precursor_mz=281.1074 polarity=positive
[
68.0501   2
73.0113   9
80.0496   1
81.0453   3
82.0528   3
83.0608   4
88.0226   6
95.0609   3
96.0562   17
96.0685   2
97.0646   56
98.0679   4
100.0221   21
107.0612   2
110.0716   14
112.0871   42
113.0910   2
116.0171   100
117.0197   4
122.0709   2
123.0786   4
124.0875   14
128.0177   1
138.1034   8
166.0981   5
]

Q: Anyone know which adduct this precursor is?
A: [M+H]+
Q: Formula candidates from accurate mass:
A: C12H16N4O2S (+2.6 ppm), C11H18ClFN2O3 (+4.0 ppm), C7H17ClN8S (+5.6 ppm); 29 CHNOPSFCl formulas within 10 ppm
Q: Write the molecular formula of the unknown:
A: C12H16N4O2S
Q: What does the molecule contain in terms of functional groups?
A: amide; pyrazole; thiazole
Q: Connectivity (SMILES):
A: Cc1csc(=O)n1CCC(=O)N(C)c1ccn(C)n1
Q: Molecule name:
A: N-methyl-N-(1-methyl-1H-pyrazol-3-yl)-3-(4-methyl-2-oxo-2,3-dihydro-1,3-thiazol-3-yl)propanamide
Q: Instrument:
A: Bruker timsTOF Pro 2
Q: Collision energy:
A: 60 eV
Q: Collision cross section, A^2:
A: 159.4
